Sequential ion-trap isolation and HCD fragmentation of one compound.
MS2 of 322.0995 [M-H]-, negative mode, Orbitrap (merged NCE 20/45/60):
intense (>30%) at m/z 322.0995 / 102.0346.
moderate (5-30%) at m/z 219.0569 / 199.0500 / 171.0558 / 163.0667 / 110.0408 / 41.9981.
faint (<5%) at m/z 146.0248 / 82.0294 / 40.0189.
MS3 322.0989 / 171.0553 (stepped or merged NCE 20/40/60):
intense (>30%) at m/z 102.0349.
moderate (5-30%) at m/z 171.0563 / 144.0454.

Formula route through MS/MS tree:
C18H13FN3O2-, minus C8H6FNO gives C10H7N2O-
Give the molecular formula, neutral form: C18H14FN3O2
Inferred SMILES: N#Cc1ccc(C(=O)NC2CCN(c3ccc(F)cc3)C2=O)cc1
Which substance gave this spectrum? 4-cyano-N-[1-(4-fluorophenyl)-2-oxopyrrolidin-3-yl]benzamide
